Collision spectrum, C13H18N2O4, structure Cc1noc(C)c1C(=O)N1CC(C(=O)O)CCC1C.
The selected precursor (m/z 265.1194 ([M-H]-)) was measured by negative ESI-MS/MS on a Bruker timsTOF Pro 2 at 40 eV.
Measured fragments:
BEGIN PEAKS
165.0665[82]
162.0456[62]
96.0447[999]
69.0341[98]
65.9981[94]
END PEAKS
Collision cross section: 173.7
